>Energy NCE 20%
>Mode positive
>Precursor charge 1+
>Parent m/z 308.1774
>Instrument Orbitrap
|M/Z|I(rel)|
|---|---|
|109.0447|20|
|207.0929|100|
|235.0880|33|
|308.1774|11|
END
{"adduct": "[M+H]+", "formula": "C16H22FN3O2", "name": "2-{3-[(4-FLUOROPHENYL)METHYL]-2-OXOIMIDAZOLIDIN-1-YL}-N-(2-METHYLPROPYL)ACETAMIDE", "smiles": "c1(F)ccc(CN2CCN(CC(=O)NCC(C)C)C2=O)cc1"}
